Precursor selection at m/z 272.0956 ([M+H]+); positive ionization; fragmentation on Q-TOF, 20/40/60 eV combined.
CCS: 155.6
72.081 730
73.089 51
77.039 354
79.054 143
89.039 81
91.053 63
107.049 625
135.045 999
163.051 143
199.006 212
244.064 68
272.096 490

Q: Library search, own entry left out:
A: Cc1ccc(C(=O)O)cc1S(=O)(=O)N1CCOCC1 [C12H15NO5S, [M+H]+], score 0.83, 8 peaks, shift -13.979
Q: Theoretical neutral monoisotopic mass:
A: 271.0878
Q: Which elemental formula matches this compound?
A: C12H17NO4S
Q: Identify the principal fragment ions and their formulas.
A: 199.006 C8H7O4S+, 135.045 C8H7O2+, 107.049 C7H7O+, 77.039 C6H5+, 72.081 C4H10N+
Q: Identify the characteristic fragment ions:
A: 77.039 = phenyl
Q: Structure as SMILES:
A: CCN(CC)S(=O)(=O)c1cc(C(=O)O)ccc1C
